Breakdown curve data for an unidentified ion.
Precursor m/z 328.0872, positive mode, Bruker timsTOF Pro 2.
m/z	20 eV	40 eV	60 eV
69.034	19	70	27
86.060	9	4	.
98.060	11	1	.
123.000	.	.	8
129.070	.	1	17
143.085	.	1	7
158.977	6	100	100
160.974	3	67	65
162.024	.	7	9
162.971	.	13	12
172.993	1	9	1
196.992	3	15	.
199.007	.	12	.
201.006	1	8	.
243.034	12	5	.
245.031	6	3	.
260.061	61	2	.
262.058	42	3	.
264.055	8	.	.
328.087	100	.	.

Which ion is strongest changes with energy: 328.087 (C16H20Cl2NO2+) at the low end, 158.977 (C7H5Cl2+) at the high end.
{"adduct": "[M+H]+", "fragments": "260.061 C12H16Cl2NO+; 243.034 C12H13Cl2O+; 199.007 C10H9Cl2+; 196.992 C10H7Cl2+; 158.977 C7H5Cl2+; 98.060 C5H8NO+; 69.034 C4H5O+", "formula": "C16H19Cl2NO2", "smiles": "C1COCCC1(CNC(=O)C1CC1)c1ccc(Cl)cc1Cl", "name": "N-{[4-(2,4-dichlorophenyl)oxan-4-yl]methyl}cyclopropanecarboxamide"}
